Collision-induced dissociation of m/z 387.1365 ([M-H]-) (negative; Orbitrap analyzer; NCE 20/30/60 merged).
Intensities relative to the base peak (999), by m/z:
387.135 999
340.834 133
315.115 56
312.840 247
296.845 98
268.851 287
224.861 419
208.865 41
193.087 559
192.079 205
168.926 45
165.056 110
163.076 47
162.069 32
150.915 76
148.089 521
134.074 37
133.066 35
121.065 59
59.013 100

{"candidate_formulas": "C22H25ClO4 (-0.9 ppm), C17H22F2N2O6 (-2.1 ppm), C15H22ClF5N4 (-4.0 ppm); 62 CHNOPSFCl formulas within 5 ppm", "formula": "C22H25ClO4", "precursor_ion": "C22H24ClO4-", "fragments": "315.115 C19H20ClO2-; 193.087 C11H13O3-; 192.079 C11H12O3-; 163.076 C10H11O2-; 148.089 C10H12O-; 134.074 C9H10O-; 121.065 C8H9O-; 59.013 C2H3O2-", "groups": "carboxylic acid, benzene ring, aryl chloride", "smiles": "Cc1c(CCC(=O)O)ccc(OCc2cc(Cl)cc3c2OC(C)(C)C3)c1C"}
